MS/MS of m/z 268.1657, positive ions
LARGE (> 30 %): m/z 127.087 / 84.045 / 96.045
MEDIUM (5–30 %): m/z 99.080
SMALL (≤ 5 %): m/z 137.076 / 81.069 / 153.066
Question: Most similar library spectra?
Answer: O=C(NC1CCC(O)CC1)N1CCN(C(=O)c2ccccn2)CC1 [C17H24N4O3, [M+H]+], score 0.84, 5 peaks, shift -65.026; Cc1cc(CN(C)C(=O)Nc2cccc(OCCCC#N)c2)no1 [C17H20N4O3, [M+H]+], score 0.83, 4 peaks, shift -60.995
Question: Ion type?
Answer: [M+H]+
Question: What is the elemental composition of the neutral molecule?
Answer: C13H21N3O3
Question: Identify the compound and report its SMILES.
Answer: Cc1cc(CN(C)C(=O)NC(C)C2CCCO2)no1
Question: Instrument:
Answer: Bruker timsTOF Pro 2
Question: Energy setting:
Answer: 40 eV
Question: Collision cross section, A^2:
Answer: 158.2
